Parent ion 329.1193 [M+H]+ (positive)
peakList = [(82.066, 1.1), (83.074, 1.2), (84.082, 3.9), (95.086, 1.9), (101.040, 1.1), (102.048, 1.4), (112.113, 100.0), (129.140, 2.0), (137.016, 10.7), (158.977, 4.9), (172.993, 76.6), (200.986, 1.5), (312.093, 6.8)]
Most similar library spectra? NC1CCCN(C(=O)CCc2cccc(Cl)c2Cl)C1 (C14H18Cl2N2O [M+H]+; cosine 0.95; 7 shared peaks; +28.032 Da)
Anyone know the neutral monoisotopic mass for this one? 328.1109
Which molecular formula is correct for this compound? C16H22Cl2N2O
Precursor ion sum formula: C16H23Cl2N2O+
Tentative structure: CC(N)C1CCCN(C(=O)CCc2cccc(Cl)c2Cl)C1
MS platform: Bruker timsTOF Pro 2
Energy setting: 40 eV
CCS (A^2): 165.3
